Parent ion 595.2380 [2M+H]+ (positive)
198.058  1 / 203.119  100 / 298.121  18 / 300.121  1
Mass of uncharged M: 297.1147
Give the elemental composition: C13H19N3O3S
Fragment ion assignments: 298.121 C13H20N3O3S+, 203.119 C12H15N2O+
Resolved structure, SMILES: CNS(=O)(=O)Cc1ccc(CNC(=O)N2CCC2)cc1
Instrument: Bruker timsTOF Pro 2
CE: 40 eV
CCS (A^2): 222.6
